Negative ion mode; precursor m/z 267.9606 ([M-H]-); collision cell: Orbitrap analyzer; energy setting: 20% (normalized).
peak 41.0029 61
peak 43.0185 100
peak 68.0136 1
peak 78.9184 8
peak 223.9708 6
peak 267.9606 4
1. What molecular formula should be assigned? C10H8BrNO3
2. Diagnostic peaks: 78.9184 = bromide
3. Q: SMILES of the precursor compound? O=C(O)C1CC(c2cccc(Br)c2)=NO1
